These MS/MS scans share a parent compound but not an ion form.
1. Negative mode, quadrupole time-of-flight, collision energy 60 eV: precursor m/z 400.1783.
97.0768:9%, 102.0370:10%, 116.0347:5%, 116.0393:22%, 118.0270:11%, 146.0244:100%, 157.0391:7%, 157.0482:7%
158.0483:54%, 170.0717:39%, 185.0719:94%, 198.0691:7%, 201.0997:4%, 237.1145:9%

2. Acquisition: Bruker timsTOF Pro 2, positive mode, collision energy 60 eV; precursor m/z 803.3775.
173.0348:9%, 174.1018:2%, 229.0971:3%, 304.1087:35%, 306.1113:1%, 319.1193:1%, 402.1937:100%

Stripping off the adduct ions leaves 401.1856 from 400.1783 as [M-H]-; 401.1851 from 803.3775 as [2M+H]+.
{"formula": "C23H23N5O2", "fragments": "from the [2M+H]+ precursor, 402.1937 C23H24N5O2+; 304.1087 C18H14N3O2+; 229.0971 C13H13N2O2+; 173.0348 C9H5N2O2+", "smiles": "Cn1ccnc1-c1cccc(NC(=O)c2ccccc2-c2nc(C(C)(C)C)no2)c1", "name": "2-(3-tert-butyl-1,2,4-oxadiazol-5-yl)-N-[3-(1-methyl-1H-imidazol-2-yl)phenyl]benzamide"}
